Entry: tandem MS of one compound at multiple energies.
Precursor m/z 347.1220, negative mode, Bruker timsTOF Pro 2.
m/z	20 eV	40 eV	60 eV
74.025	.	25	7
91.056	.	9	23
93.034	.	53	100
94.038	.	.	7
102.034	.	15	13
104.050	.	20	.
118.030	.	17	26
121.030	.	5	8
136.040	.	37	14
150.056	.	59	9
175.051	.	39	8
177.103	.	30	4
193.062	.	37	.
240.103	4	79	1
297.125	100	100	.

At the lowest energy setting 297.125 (C17H17N2O3-) is the base peak; at the highest, 93.034 (C6H5O-) is.
Give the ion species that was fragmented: [M-H]-
Elemental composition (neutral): C18H18F2N2O3
What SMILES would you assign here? O=C(CNC(=O)c1ccccc1OC(F)F)NCCc1ccccc1
What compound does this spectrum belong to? 2-{[2-(difluoromethoxy)phenyl]formamido}-N-(2-phenylethyl)acetamide
